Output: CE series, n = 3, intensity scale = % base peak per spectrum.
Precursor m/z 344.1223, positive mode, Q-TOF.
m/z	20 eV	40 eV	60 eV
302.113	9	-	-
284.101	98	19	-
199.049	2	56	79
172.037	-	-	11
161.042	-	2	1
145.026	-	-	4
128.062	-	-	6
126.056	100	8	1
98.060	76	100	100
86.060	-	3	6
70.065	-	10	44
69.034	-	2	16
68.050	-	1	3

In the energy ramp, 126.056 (C6H8NO2+) starts as the base peak and 98.060 (C5H8NO+) ends as it.
Q: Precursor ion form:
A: [M+H]+
Q: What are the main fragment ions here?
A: 284.101 C13H13F3N3O+; 199.049 C9H6F3N2+; 172.037 C8H5F3N+; 126.056 C6H8NO2+; 98.060 C5H8NO+; 70.065 C4H8N+; 69.034 C4H5O+
Q: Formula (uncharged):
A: C15H16F3N3O3
Q: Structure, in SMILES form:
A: O=C1CCCN1CC(=O)Nc1cc(C(F)(F)F)ccc1NC(C)=O
Q: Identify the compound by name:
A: N-[2-acetamido-5-(trifluoromethyl)phenyl]-2-(2-oxopyrrolidin-1-yl)acetamide
